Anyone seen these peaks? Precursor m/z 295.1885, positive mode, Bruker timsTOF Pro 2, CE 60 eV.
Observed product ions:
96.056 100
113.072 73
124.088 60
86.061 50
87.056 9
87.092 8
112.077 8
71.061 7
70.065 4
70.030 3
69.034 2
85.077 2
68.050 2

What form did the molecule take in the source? [M+H]+
Monoisotopic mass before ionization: 294.1804
What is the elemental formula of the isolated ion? C13H23N6O2+
Fragment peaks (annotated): 124.088 C6H10N3+, 113.072 C5H9N2O+, 96.056 C4H6N3+
Identify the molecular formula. C13H22N6O2
In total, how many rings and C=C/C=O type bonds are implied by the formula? 6
Which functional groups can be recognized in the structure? lactam, urea
Molecular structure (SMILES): CCn1nc(C)c(CNC(=O)N2CCNC(=O)CC2C)n1
